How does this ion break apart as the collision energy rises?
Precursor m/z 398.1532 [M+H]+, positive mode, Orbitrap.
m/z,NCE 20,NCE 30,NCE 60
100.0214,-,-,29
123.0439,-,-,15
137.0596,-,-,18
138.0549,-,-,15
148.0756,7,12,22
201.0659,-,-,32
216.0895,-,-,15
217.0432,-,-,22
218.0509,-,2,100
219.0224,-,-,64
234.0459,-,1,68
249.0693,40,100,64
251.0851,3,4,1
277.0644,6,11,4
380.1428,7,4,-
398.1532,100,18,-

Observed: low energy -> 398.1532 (C21H24N3O3S+) base peak; high energy -> 218.0509 (C11H10N2OS+) base peak.
Question: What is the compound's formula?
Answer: C21H23N3O3S
Question: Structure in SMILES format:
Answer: Cc1cccc(NC(=O)Cc2csc(Nc3cc(OC)ccc3OC)n2)c1C
